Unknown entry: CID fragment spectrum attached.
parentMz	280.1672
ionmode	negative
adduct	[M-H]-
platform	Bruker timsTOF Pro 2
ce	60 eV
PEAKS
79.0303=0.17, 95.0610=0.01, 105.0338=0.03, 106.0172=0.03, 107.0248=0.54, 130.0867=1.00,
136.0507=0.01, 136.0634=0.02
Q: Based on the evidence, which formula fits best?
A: C14H23N3O3
Q: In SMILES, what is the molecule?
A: CCC(C)C(NC(=O)Cc1ccn(C(C)C)n1)C(=O)O
Q: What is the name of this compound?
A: 3-methyl-2-{2-[1-(propan-2-yl)-1H-pyrazol-3-yl]acetamido}pentanoic acid
